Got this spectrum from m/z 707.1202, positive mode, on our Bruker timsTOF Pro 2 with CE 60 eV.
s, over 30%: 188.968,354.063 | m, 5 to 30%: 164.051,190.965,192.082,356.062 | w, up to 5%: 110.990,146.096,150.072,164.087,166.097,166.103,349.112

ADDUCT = [2M+H]+
NEUTRAL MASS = 353.0556
FORMULA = C16H16FNO3S2
PRECURSOR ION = C32H33F2N2O6S4+
FRAGMENTS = 354.063 C16H17FNO3S2+, 192.082 C11H11FNO+, 164.051 C9H7FNO+
SMILES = Cc1ccc(F)c2c1CCCN2C(=O)c1csc(S(C)(=O)=O)c1
